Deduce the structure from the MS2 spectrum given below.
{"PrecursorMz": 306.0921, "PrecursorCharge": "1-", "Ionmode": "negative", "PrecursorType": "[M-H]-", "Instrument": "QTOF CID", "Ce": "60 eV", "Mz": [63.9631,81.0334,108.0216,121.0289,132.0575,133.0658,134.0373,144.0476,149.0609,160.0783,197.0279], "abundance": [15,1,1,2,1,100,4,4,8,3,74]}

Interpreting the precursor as [M-H]- gives M = 306.0921 + 1.0073, i.e. 307.0994 Da.
47 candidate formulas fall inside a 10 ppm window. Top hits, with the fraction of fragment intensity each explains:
C14H17N3O3S +1.0 ppm, 100%
C11H18FN3O4S -2.7 ppm, 100%
C12H22NO4PS -4.4 ppm, 100%
C8H18N7O2PS +4.4 ppm, 100%
C8H19F2N3O5S -6.4 ppm, 99%
Candidate C14H17N3O3S preferred (+1.0 ppm, RDBE 8); candidates such as C11H18FN3O4S achieve the same coverage only with more heteroatom kinds.
The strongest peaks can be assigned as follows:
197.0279 C9H9O3S-, loss of C5H7N3
133.0658 C9H9O-, loss of C5H7N3O2S
63.9631 O2S-, loss of C14H16N3O
Result: N-(1-ethyl-1H-pyrazol-4-yl)-2-methyl-2,3-dihydro-1-benzofuran-5-sulfonamide | C14H17N3O3S | n1cc(NS(=O)(=O)c2ccc3c(c2)CC(C)O3)cn1CC
